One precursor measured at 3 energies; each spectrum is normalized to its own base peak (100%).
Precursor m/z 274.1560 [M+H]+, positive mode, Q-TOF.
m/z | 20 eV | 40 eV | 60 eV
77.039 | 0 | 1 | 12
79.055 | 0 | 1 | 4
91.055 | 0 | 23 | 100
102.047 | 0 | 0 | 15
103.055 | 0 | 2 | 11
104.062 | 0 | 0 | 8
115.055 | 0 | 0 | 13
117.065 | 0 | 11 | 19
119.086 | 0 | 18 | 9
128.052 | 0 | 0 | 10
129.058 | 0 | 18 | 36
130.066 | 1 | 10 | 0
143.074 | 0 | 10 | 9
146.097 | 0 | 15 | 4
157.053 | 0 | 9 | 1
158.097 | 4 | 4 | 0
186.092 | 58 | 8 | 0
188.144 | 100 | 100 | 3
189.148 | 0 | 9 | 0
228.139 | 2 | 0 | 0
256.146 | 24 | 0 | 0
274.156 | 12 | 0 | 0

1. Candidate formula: C15H19N3O2
2. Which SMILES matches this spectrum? CCCc1c(C(=O)O)nnn1-c1cccc(C(C)C)c1
